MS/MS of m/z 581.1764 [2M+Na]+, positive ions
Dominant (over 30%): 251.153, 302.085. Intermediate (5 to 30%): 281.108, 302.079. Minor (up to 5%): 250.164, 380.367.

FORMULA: C14H17NO3S
INSTRUMENT: Bruker timsTOF Pro 2
COLLISION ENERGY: 40 eV
CCS: 233.8
